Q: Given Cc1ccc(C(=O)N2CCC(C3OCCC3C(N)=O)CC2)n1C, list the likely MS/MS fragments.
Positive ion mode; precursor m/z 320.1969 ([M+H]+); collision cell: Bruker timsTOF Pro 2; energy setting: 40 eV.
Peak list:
strong (>30%): 122.0611 [C7H8NO+]
medium (5-30%): 94.0649 [C6H8N+] 151.0751 [C9H11O2+]
CCS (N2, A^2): 172.7
